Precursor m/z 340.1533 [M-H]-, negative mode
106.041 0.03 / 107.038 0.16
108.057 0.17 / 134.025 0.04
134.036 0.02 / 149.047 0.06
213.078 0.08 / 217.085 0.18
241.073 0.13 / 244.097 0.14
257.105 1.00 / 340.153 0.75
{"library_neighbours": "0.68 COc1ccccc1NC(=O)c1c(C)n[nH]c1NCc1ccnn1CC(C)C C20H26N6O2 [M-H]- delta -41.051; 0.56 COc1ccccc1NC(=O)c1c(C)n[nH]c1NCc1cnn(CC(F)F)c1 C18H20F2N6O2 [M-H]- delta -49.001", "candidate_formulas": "C10H25Cl2N9 (-1.2 ppm), C16H19N7O2 (+1.6 ppm), C14H24N5O3P (-3.2 ppm); 44 CHNOPSFCl formulas within 10 ppm", "formula": "C16H19N7O2", "rdbe": "11", "groups": "amide; methoxy; benzene ring; pyrazole", "smiles": "COc1ccccc1NC(=O)c1c(C)n[nH]c1NCc1cnnn1C", "instrument": "Bruker timsTOF Pro 2", "collision_energy": "stepped 20/40/60 eV", "ccs": "179.4"}
